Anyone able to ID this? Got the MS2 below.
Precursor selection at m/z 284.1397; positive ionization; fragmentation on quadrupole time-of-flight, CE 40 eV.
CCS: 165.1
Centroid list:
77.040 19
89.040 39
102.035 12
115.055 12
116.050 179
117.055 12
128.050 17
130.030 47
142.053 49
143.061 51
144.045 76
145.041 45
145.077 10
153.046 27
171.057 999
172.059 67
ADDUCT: [M+H]+
FORMULA: C16H17N3O2
GROUPS: amide; alcohol; benzene ring; pyrrolidine; pyrazole
SMILES: O=C(c1ccnn1-c1ccccc1)N1CC(O)C2(CC2)C1
